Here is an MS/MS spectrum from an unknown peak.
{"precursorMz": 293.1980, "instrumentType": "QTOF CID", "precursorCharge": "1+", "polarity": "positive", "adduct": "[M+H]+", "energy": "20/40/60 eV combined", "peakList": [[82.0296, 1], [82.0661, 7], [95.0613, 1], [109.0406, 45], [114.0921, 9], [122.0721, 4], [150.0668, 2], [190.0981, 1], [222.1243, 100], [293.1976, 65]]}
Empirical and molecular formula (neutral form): C15H24N4O2
What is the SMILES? COC1CC(CN2CCCC2)N(C(=O)c2cn[nH]c2C)C1
